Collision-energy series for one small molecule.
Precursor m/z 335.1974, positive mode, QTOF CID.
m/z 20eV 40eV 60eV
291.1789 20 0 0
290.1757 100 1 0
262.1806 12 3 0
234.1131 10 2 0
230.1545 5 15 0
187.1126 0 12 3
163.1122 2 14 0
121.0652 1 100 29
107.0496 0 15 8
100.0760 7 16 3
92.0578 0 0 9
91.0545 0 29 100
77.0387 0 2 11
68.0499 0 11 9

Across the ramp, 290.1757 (C17H24NO3+) is the base peak at the low end and 91.0545 (C7H7+) at the high end.
{"adduct": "[M+H]+", "fragments": "290.1757 C17H24NO3+; 262.1806 C16H24NO2+; 234.1131 C13H16NO3+; 230.1545 C15H20NO+; 163.1122 C11H15O+; 107.0496 C7H7O+; 100.0760 C5H10NO+; 91.0545 C7H7+", "formula": "C18H26N2O4", "smiles": "COC1CC(C(N)=O)N(C(=O)COc2ccccc2C(C)(C)C)C1"}
